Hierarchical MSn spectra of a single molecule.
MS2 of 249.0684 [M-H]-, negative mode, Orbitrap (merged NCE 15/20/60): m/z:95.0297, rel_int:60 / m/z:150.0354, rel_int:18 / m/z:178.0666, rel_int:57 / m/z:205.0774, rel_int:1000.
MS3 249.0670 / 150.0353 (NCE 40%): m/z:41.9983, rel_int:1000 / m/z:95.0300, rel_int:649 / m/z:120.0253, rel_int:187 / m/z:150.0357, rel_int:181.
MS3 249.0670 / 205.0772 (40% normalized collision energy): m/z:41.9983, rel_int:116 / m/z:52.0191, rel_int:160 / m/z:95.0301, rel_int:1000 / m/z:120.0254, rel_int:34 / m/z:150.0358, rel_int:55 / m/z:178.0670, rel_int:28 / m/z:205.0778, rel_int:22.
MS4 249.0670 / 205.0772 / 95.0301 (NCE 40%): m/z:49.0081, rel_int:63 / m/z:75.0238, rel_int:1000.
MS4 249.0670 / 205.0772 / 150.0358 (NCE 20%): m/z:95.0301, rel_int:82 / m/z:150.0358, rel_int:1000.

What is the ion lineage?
C12H10FN2O3-, minus CO2 gives C11H10FN2O-, minus C5H6N2O gives C6H4F-
C12H10FN2O3-, minus CO2 gives C11H10FN2O-, minus C3H5N gives C8H5FNO-
- Which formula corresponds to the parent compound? C12H11FN2O3
- What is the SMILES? O=C(O)C1=NN(Cc2ccc(F)cc2)C(=O)CC1
- Which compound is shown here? 1-[(4-fluorophenyl)methyl]-6-oxo-1,4,5,6-tetrahydropyridazine-3-carboxylic acid
